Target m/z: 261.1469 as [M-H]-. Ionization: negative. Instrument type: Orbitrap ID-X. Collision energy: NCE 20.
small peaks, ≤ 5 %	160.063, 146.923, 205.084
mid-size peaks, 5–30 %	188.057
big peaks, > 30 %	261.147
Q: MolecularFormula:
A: C12H18N6O
Q: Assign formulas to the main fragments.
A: 188.057 C8H6N5O-
Q: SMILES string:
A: CC(Nc1ncnc2nc[nH]c12)C(=O)NC(C)(C)C
